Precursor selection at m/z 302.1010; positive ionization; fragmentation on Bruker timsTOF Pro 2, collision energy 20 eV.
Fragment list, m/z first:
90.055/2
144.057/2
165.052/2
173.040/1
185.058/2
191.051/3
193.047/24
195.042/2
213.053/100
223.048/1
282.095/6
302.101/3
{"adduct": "[M+H]+", "formula": "C14H14F3NO3", "smiles": "CN(CC(=O)O)C(=O)C1CC1c1ccccc1C(F)(F)F", "name": "2-(N-methyl-1-{2-[2-(trifluoromethyl)phenyl]cyclopropyl}formamido)acetic acid"}
